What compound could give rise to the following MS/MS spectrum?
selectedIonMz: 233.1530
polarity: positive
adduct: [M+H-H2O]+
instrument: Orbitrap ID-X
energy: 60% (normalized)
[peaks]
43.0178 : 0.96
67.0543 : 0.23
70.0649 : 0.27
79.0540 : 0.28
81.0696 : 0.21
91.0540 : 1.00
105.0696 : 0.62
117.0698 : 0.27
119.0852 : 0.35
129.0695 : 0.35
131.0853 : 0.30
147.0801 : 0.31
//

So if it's [M+H-H2O]+, the molecule itself is 233.1530 + 17.0033 = 250.1563 Da.
Candidates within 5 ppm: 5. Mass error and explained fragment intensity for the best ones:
C10H23ClN4O +1.0 ppm, 14%
C9H23N4O2P +1.7 ppm, 56%
C15H22O3 -2.4 ppm, 95%
C8H19FN6O2 +3.7 ppm, 63%
Chosen: C15H22O3. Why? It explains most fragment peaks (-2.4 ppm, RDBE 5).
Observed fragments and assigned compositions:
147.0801 C10H11O+, loss of C5H10O
131.0853 C10H11+, loss of C5H10O2
129.0695 C10H9+, loss of C5H12O2
119.0852 C9H11+, loss of C6H10O2
117.0698 C9H9+, loss of C6H12O2
105.0696 C8H9+, loss of C7H12O2
91.0540 C7H7+, loss of C8H14O2
79.0540 C6H7+, loss of C9H14O2
43.0178 C2H3O+, loss of C13H18O
Identify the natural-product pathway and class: Terpenoids; Sesquiterpenoids
Most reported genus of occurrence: Curcuma
What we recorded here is Aerugidiol, with formula C15H22O3 and SMILES CC1=CC(=O)C(=C(C)C)CC2C(C)(O)CCC12O.
